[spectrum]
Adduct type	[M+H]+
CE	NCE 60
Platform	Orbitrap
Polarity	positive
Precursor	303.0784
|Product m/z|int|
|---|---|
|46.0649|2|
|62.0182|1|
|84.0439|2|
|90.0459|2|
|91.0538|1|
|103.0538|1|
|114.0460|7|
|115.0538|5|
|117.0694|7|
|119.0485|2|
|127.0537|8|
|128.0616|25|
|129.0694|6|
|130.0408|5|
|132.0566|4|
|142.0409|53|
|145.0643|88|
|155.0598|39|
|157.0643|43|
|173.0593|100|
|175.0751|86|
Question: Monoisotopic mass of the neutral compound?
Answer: 302.0725
Question: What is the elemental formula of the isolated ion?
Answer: C15H15N2O3S+
Question: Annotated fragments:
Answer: 145.0643 C10H9O+; 128.0616 C10H8+; 117.0694 C9H9+
Question: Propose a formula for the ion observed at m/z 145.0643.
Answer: C10H9O+
Question: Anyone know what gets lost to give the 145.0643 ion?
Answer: C5H6N2O2S
Question: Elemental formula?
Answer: C15H14N2O3S
Question: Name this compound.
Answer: 1-[(4-methoxynaphthyl)sulfonyl]-4-methylimidazole
Question: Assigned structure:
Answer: COc1ccc(S(=O)(=O)n2cnc(C)c2)c2ccccc12
